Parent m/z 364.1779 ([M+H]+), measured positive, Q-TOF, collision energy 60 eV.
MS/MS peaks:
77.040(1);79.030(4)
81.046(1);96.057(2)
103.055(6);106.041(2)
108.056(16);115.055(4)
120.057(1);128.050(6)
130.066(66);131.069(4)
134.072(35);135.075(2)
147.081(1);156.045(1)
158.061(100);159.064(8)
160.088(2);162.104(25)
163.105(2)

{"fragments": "162.104 C9H12N3+, 158.061 C10H8NO+, 134.072 C7H8N3+, 130.066 C9H8N+, 108.056 C5H6N3+", "formula": "C20H21N5O2", "rdbe": "13", "smiles": "O=C(Cc1cc2ccccc2[nH]c1=O)NC1CCCN(c2ncccn2)C1"}
